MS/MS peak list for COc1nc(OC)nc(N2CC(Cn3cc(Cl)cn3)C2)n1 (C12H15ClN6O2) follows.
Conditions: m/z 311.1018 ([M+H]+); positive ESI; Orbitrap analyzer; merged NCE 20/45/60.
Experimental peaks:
tall (over 30%): [311.1018 [C12H16ClN6O2+]]
medium (5 to 30%): [69.0444 [C3H5N2+], 72.0441, 115.0055 [C4H4ClN2+], 155.0369 [C7H8ClN2+], 157.0719 [C5H9N4O2+], 169.0720 [C6H9N4O2+], 209.1035 [C9H13N4O2+]]
